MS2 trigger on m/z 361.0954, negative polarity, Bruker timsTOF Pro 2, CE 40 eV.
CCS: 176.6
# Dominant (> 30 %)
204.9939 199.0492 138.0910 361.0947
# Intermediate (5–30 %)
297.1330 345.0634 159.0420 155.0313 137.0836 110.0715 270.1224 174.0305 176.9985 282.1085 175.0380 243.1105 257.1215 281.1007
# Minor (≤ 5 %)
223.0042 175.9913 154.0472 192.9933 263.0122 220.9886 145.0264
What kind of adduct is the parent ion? [M-H]-
Neutral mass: 362.1024
Assign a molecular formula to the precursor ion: C14H16F3N4O2S-
Major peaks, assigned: 345.0634 C13H12F3N4O2S-; 204.9939 C8H4F3OS-; 159.0420 C8H6F3-; 137.0836 C6H9N4-; 110.0715 C5H8N3-
Formula: C14H17F3N4O2S
State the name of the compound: 2-methyl-N-[1-methyl-3-(propan-2-yl)-1H-1,2,4-triazol-5-yl]-4-(trifluoromethyl)benzene-1-sulfonamide
Elucidated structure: c1(C(F)(F)F)ccc(S(=O)(=O)Nc2nc(C(C)C)nn2C)c(C)c1
